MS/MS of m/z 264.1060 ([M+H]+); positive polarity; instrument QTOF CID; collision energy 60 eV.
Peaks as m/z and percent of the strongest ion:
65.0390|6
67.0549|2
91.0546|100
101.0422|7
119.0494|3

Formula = C14H17NO2S
Diagnostic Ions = 91.0546 = benzyl/tropylium
Groups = amide, thioether, benzene ring
Smiles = C1c2ccccc2OC1C(=O)NCC1CCSC1
Name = N-[(thiolan-3-yl)methyl]-2,3-dihydro-1-benzofuran-2-carboxamide
